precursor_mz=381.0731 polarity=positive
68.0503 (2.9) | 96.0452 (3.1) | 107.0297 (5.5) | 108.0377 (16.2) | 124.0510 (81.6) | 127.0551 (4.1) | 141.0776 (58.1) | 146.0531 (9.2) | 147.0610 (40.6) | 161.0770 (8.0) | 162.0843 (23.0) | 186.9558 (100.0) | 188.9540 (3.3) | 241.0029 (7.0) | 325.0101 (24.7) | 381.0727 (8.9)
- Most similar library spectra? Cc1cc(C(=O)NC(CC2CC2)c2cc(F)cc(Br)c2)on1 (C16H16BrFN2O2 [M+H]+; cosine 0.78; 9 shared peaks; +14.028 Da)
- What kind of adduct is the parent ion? [M+H]+
- Candidate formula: C16H18BrFN4O
- Product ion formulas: 325.0101 C12H11BrFN4O+, 186.9558 C7H5BrF+, 162.0843 C11H11F+, 141.0776 C5H9N4O+, 124.0510 C5H6N3O+
- Give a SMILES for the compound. Cc1c(C(=O)NC(CC2CC2)c2cc(F)cc(Br)c2)nnn1C
- Which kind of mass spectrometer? Bruker timsTOF Pro 2
- CE: stepped 20/40/60 eV
- Collision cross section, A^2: 184.4
